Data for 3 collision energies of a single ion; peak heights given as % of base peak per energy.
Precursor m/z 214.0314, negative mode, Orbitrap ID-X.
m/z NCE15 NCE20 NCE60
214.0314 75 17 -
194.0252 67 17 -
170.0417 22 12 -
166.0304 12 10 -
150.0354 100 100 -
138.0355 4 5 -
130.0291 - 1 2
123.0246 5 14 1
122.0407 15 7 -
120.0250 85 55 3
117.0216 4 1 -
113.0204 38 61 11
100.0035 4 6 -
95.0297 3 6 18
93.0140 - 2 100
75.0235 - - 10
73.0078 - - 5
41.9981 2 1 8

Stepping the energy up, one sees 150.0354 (C8H5FNO-) lose its lead to 93.0140 (C6H2F-).
ADDUCT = [M-H]-
FRAGMENTS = 194.0252 C9H5FNO3-; 170.0417 C8H6F2NO-; 166.0304 C8H5FNO2-; 150.0354 C8H5FNO-; 123.0246 C7H4FO-; 122.0407 C7H5FN-; 120.0250 C7H3FN-; 113.0204 C6H3F2-
FORMULA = C9H7F2NO3
SMILES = O=C(O)CNC(=O)c1ccc(F)cc1F
NAME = 2-[(2,4-difluorophenyl)formamido]acetic acid
